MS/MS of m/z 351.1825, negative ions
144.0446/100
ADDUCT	[M-H]-
CANDIDATE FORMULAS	C20H24N4O2 (-0.4 ppm), C11H26FN8O2P (-0.7 ppm), C15H24F4N4O (+3.3 ppm), C13H21FN10O (+4.0 ppm); 19 CHNOPSFCl formulas within 5 ppm
FORMULA	C20H24N4O2
PRECURSOR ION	C20H23N4O2-
SMILES	c1cc2[nH]cc(CC(=O)N3CCCCC3c3ccnn3C)c2cc1OC
INSTRUMENT	Orbitrap ID-X
COLLISION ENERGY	NCE 45
